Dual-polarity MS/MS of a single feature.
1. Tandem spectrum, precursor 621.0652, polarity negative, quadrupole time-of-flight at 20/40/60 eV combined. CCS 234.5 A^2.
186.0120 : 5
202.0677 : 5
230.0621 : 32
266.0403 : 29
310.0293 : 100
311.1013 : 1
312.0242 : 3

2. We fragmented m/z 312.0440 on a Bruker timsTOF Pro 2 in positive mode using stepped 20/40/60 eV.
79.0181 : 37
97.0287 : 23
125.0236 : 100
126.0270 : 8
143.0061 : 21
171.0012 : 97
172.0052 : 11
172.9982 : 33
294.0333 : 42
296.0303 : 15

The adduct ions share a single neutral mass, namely 311.0362 from 621.0652 as [2M-H]-, 311.0367 from 312.0440 as [M+H]+.
Q: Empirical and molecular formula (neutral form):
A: C14H11ClFNO4
Q: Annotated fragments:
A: from the [M+H]+ precursor, 294.0333 C14H10ClFNO3+, 171.0012 C8H5ClFO+, 125.0236 C6H5O3+, 97.0287 C5H5O2+, 79.0181 C5H3O+
Q: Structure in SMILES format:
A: Cc1cc(C(=O)NCc2ccc(C(=O)O)o2)c(Cl)cc1F
